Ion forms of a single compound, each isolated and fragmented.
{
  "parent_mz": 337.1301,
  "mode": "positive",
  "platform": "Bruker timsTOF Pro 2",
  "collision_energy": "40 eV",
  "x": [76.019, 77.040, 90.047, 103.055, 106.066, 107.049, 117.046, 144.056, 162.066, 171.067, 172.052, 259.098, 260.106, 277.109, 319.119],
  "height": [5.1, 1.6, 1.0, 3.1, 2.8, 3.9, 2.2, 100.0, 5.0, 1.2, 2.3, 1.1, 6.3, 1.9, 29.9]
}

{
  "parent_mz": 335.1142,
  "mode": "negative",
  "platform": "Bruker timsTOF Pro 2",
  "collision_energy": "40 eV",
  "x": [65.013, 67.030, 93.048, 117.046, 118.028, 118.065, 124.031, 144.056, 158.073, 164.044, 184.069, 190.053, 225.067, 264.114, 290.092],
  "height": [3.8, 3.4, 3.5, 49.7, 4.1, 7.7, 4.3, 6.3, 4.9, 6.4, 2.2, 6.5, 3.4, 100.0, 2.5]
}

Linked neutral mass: 336.1228 from 337.1301 as [M+H]+; 336.1215 from 335.1142 as [M-H]-
Formula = C18H16N4O3
Fragments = from the [M-H]- precursor, 144.056 C8H6N3-; 118.065 C8H8N-; 118.028 C7H4NO-; 67.030 C3H3N2-; 65.013 C3HN2-
Smiles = O=C(O)CCc1ccc(NC(=O)c2cc(-n3cccn3)ccn2)cc1
